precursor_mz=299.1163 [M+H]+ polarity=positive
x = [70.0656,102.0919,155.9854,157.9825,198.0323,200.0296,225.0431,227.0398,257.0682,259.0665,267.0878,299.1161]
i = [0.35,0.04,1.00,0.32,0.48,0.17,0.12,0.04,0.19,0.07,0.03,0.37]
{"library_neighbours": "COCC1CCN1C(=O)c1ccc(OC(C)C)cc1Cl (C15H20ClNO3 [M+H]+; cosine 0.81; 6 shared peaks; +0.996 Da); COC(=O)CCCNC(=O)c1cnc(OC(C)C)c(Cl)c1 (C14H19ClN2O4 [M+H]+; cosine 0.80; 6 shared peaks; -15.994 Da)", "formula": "C14H19ClN2O3", "precursor_ion": "C14H20ClN2O3+", "fragments": "198.0323 C9H9ClNO2+, 155.9854 C6H3ClNO2+, 70.0656 C4H8N+", "groups": "amide; methoxy; pyridine; aryl chloride", "smiles": "COCC1CCN1C(=O)c1cnc(OC(C)C)c(Cl)c1", "instrument": "Bruker timsTOF Pro 2", "collision_energy": "20 eV", "ccs": "172.0"}
